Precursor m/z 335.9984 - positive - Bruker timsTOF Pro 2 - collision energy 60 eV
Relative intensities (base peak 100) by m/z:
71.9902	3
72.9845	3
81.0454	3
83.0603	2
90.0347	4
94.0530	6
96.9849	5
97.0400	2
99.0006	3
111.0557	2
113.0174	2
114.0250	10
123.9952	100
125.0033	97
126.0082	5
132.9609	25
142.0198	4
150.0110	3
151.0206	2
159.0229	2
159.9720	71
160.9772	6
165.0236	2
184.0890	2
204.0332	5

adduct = [M+H]+
neutral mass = 334.9898
precursor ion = C11H12Cl2N3O3S+
fragments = 159.9720 C6H4Cl2N+, 123.9952 C6H3ClN+, 114.0250 C4H6N2S+, 96.9849 C3HN2S+, 94.0530 C5H6N2+
formula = C11H11Cl2N3O3S
rdbe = 7
groups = alcohol, pyridine, imidazole, aryl chloride
smiles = Cn1c(CO)cnc1S(=O)(=O)Cc1ncc(Cl)cc1Cl
name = {2-[(3,5-dichloropyridin-2-yl)methanesulfonyl]-1-methyl-1H-imidazol-5-yl}methanol
